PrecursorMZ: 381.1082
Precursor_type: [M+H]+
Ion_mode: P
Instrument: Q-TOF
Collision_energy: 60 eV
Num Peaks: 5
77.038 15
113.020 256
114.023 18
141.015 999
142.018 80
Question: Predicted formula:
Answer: C18H18F2N2O3S
Question: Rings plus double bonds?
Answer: 10
Question: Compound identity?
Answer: N-[1-(2,4-difluorobenzoyl)piperidin-4-yl]benzenesulfonamide
Question: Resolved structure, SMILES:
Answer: c1(S(=O)(=O)NC2CCN(C(=O)c3ccc(F)cc3F)CC2)ccccc1
